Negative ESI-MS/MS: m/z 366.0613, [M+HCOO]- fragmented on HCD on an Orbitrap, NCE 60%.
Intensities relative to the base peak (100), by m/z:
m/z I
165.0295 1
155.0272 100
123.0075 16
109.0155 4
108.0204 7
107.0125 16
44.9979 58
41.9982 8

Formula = C13H12ClN5O3
Rdbe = 10
Groups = benzene ring, aryl chloride
Smiles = Cc1cc(OCc2nc(-c3nonc3N)no2)cc(C)c1Cl
